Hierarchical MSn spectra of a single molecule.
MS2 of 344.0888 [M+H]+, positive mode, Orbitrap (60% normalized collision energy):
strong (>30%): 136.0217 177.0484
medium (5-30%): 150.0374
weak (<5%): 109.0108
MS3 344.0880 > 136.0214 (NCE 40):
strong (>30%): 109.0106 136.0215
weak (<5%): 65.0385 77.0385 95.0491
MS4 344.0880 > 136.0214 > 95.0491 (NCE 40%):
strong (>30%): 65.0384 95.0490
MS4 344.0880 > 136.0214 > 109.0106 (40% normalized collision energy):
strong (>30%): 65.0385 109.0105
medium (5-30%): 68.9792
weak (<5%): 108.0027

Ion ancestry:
C17H18N3OS2+ -(C10H12N2OS)-> C7H6NS+ -(CHN)-> C6H5S+
1. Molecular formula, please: C17H17N3OS2
2. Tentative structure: CSc1ccccc1NC(=O)CN(C)c1nc2ccccc2s1
